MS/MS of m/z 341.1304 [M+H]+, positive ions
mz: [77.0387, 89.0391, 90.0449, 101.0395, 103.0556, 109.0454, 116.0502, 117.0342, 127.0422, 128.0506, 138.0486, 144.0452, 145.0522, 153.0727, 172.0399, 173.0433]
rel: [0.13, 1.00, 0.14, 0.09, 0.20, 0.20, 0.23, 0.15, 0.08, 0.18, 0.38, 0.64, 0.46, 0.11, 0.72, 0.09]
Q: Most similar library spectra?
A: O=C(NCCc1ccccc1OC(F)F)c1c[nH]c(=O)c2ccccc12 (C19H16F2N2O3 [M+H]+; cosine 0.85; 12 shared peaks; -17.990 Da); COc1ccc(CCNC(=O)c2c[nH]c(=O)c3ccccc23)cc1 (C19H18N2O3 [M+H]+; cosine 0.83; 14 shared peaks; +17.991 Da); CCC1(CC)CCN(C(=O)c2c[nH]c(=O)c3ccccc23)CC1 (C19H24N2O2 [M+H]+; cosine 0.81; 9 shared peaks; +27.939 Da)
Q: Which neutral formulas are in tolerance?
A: C19H17FN2O3 (+2.4 ppm), C11H16N8O5 (-3.7 ppm), C16H21ClF4O (+4.2 ppm), C17H25O3PS (-9.1 ppm); 71 CHNOPSFCl formulas within 10 ppm
Q: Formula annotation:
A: C19H17FN2O3
Q: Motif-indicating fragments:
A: 109.0454 = fluorobenzyl; 77.0387 = phenyl
Q: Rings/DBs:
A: 12
Q: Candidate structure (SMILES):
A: COc1cc(CCNC(=O)c2c[nH]c(=O)c3ccccc23)ccc1F
Q: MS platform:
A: Bruker timsTOF Pro 2
Q: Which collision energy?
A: 60 eV
Q: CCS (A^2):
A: 178.3
